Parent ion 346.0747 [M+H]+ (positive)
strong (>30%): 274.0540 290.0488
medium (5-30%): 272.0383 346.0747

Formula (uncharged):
C17H13ClFN3O2
Structure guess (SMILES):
CCOC(=O)c1nc(Nc2ccc(F)c(Cl)c2)c2ccccc2n1
Any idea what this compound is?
ethyl 4-[(3-chloro-4-fluorophenyl)amino]quinazoline-2-carboxylate
MS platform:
Orbitrap ID-X
Collision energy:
30% (normalized)
